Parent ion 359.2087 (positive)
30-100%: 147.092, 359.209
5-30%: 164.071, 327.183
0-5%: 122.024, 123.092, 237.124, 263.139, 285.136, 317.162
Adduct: [M+H]+
Formula: C19H26N4O3
Neutral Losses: CH4O (methanol) to 327.183
Rdbe: 9
Smiles: COC1CC(c2nc(C)c(C)[nH]2)N(C(=O)c2ccc(OC(C)C)nc2)C1
Name: 5-[(2S,4R)-2-(4,5-dimethyl-1H-imidazol-2-yl)-4-methoxypyrrolidine-1-carbonyl]-2-(propan-2-yloxy)pyridine
Instrument: Bruker timsTOF Pro 2
Collision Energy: 20 eV
Ccs: 196.1
